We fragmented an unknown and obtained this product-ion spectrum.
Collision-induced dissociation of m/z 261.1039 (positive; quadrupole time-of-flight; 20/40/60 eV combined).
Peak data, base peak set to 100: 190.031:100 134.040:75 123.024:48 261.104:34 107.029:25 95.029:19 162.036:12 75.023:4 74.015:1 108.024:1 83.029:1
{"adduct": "[M+H]+", "neutral_mass": "260.0961", "precursor_ion": "C14H14FN2O2+", "fragments": "190.031 C10H5FNO2+; 162.036 C9H5FNO+; 134.040 C8H5FN+; 95.029 C6H4F+; 75.023 C6H3+", "formula": "C14H13FN2O2", "rdbe": "9", "groups": "amide, benzene ring, aryl fluoride", "smiles": "CC1CN(C(=O)c2ncoc2-c2ccccc2F)C1"}
